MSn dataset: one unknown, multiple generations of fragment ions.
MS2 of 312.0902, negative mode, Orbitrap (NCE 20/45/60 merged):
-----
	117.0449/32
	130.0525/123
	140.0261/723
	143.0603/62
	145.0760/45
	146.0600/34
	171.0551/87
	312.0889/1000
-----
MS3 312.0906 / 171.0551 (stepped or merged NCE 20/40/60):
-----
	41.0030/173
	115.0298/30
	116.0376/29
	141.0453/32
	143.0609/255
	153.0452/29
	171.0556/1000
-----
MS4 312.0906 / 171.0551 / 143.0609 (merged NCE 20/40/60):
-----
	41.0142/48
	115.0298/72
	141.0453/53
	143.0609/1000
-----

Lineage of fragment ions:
C17H15ClN3O-, minus C7H8ClN gives C10H7N2O-, minus CO gives C9H7N2-
Which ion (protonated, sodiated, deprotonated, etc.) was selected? [M-H]-
State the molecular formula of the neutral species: C17H16ClN3O
Enter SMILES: Cc1ccc(NC(=O)CCc2ccc3nc[nH]c3c2)cc1Cl
Q: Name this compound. 3-(1H-1,3-BENZODIAZOL-5-YL)-N-(3-CHLORO-4-METHYLPHENYL)PROPANAMIDE
